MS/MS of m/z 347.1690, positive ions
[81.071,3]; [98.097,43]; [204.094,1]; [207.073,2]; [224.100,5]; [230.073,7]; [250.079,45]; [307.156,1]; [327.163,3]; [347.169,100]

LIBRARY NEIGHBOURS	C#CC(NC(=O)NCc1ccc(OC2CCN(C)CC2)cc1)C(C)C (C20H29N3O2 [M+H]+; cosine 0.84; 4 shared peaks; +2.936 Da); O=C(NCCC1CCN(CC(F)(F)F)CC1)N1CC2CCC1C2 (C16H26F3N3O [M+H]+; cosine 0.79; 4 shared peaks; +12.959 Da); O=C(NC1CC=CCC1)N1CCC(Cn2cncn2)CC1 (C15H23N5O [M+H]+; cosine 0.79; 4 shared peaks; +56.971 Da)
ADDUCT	[M+H]+
NEUTRAL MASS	346.1605
FORMULA	C18H20F2N4O
RDBE	10
GROUPS	urea; benzene ring; pyrazole
SMILES	Cc1ccccc1-n1ncc(NC(=O)NC23CCCC2C3)c1C(F)F
NAME	rac-3-[(1R,5R)-bicyclo[3.1.0]hexan-1-yl]-1-[5-(difluoromethyl)-1-(2-methylphenyl)-1H-pyrazol-4-yl]urea
INSTRUMENT	Bruker timsTOF Pro 2
COLLISION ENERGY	20 eV
CCS	182.0
